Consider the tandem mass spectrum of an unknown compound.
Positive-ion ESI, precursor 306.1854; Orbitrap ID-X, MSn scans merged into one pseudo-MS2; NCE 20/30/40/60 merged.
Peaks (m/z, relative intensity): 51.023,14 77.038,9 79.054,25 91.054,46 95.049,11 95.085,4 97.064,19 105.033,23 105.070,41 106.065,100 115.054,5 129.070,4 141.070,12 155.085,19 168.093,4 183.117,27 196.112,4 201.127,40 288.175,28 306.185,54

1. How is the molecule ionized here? [M+H]+
2. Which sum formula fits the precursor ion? C21H24NO+
3. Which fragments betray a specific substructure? 91.054 = benzyl/tropylium
4. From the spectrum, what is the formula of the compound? C21H23NO
5. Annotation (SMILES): c1cccc(C2NC(c3ccccc3)C3C(=O)CCCC23C)c1
